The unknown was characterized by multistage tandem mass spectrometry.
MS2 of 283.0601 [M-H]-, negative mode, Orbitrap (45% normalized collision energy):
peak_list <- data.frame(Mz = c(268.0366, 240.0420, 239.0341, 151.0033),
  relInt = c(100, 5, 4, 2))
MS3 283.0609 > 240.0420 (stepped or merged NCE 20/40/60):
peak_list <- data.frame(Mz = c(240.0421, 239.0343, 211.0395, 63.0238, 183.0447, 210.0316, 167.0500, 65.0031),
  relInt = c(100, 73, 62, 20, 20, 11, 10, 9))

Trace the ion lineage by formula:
C16H11O5- -(C2H3O)-> C14H8O4-
Deduce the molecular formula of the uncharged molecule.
C16H12O5
How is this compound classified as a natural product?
Shikimates and Phenylpropanoids; Flavonoids
Identity:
acacetin
Can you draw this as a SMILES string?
COc1ccc(-c2cc(=O)c3c(O)cc(O)cc3o2)cc1
